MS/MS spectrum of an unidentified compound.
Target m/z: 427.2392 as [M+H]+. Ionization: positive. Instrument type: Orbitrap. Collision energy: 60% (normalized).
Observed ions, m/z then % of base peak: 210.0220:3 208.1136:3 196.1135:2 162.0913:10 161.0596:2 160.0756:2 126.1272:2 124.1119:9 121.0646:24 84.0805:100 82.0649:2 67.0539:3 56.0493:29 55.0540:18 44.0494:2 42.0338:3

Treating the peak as [M+H]+ leaves a neutral of 427.2392 - 1.0073 = 426.2319 Da.
formula_candidates=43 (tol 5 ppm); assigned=C25H31FN2O3; error=+0.1 ppm; rdbe=11
Main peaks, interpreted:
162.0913 C10H12NO+, loss of C15H20FNO2
121.0646 C8H9O+, loss of C17H23FN2O2
84.0805 C5H10N+, loss of C20H22FNO3; tetrahydropyridinium (piperidine type)
56.0493 C3H6N+, loss of C22H26FNO3
55.0540 C4H7+, loss of C21H25FN2O3
Hence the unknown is COc1cccc(CC(=O)N2CCC(N3CCC(Oc4ccccc4F)CC3)CC2)c1, corresponding to C25H31FN2O3.
